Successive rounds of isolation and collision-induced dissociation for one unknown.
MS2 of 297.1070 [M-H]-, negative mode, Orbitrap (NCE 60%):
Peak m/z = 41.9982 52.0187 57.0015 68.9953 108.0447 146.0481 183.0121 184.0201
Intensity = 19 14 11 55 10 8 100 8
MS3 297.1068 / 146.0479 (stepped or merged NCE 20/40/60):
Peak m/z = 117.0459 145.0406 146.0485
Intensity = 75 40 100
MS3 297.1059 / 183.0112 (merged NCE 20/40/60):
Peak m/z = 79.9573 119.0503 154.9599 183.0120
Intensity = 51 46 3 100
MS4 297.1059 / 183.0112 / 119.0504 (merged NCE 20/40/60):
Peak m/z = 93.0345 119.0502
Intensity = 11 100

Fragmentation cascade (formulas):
C11H16F3N2O4-, minus C3H10F3O3 gives C8H6N2O-
- Which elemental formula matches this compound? C11H17F3N2O4
- Give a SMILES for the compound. COC1(C(=O)O)CCN(C(=O)N(C)CC(F)(F)F)CC1
